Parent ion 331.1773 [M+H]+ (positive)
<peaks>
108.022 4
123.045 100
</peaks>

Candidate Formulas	C14H29ClF2N2S (-2.4 ppm), C15H27N2O4P (-2.5 ppm), C17H22N4O3 (+2.5 ppm), C9H27ClN8OS (-5.1 ppm), C14H23F5N2O (-9.2 ppm); 39 CHNOPSFCl formulas within 10 ppm
Formula	C17H22N4O3
Precursor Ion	C17H23N4O3+
Fragments	123.045 C7H7O2+
Groups	amide; pyrrolidine; furan; pyrimidine
Smiles	CCc1occc1C(=O)N1CCC(c2cc(O)nc(N(C)C)n2)C1
Instrument	Bruker timsTOF Pro 2
Collision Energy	40 eV
Ccs	175.1
